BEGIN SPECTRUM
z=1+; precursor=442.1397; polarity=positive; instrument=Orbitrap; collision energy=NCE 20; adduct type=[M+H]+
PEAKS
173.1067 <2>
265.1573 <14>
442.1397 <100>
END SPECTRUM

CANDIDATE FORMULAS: C23H21F2N3O2S (+0.4 ppm), C14H30ClFNO9P (-1.5 ppm), C20H22F3N3O3S (-2.2 ppm), C14H22ClF2N7O5 (-3.3 ppm); 125 CHNOPSFCl formulas within 5 ppm
FORMULA: C23H21F2N3O2S
RDBE: 14
NAME: N-{2-[2-(1-ETHYL-1H-1,3-BENZODIAZOL-2-YL)ETHYL]PHENYL}-2,5-DIFLUOROBENZENE-1-SULFONAMIDE
SMILES: CCn1c(CCc2ccccc2NS(=O)(=O)c2cc(F)ccc2F)nc2ccccc21
